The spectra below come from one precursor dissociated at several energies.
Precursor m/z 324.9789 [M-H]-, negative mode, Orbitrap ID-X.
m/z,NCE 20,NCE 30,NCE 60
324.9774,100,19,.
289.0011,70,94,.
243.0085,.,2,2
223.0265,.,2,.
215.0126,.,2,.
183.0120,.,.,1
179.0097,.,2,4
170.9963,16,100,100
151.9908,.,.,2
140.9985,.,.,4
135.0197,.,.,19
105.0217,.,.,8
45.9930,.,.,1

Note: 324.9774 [C13H7Cl2N2O4-] is the top peak at low CE, replaced by 170.9963 [C6H4ClN2O2-] once the energy is high.
formula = C13H8Cl2N2O4
name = niclosamide
smiles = O=C(Nc1ccc([N+](=O)[O-])cc1Cl)c1cc(Cl)ccc1O
